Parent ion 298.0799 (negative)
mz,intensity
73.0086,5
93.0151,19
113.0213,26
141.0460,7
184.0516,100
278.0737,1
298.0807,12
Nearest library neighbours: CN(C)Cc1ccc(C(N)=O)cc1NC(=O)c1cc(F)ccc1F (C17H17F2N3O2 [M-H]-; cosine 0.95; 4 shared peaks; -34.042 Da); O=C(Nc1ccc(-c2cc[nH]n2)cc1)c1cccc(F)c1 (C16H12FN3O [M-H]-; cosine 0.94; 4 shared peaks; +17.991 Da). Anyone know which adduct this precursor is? [M-H]-. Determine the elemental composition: C16H11F2N3O. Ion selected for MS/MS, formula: C16H10F2N3O-. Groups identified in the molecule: amide; benzene ring; imidazole; aryl fluoride. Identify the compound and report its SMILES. O=C(Nc1cccc(-c2ncc[nH]2)c1)c1cccc(F)c1F. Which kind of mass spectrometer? Bruker timsTOF Pro 2. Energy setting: 20/40/60 eV combined. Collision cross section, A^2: 169.1.
